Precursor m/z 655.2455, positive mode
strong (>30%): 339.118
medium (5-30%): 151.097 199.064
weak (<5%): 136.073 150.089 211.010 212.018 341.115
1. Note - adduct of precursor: [2M+Na]+
2. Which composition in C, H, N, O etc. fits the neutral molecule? C14H24N2O2S2
3. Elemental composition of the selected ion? C28H48N4NaO4S4+
4. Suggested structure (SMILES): CC(C)CNC(=O)C(C)S(=O)Cc1csc(C(C)C)n1
5. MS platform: Bruker timsTOF Pro 2
6. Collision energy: 20/40/60 eV combined
7. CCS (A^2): 261.5
